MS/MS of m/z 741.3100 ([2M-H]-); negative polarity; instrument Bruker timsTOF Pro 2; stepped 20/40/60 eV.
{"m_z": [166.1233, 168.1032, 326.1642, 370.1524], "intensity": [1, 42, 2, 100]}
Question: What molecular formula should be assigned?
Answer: C18H21N5O4
Question: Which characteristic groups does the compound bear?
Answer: carboxylic acid; amide; pyrrolidine; pyrimidine
Question: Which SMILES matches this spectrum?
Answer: C1(C(=O)O)CC2CCCCC2N1C(=O)CCc1nc(-c2ncccn2)no1
Question: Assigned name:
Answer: 1-{3-[3-(pyrimidin-2-yl)-1,2,4-oxadiazol-5-yl]propanoyl}-octahydro-1H-indole-2-carboxylic acid
